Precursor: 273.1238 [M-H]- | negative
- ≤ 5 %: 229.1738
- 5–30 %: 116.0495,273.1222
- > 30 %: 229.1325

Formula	C15H18N2O3
Class	Carboxylic acids and derivatives
Smiles	CCC(C)C(NC(=O)c1cc2ccccc2[nH]1)C(=O)O
Instrument	Orbitrap ID-X
Collision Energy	NCE 20
